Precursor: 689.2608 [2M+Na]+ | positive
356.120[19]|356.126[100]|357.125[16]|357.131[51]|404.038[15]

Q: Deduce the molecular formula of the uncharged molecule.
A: C16H19F4NO2
Q: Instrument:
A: Bruker timsTOF Pro 2
Q: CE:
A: 40 eV
Q: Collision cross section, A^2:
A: 239.5
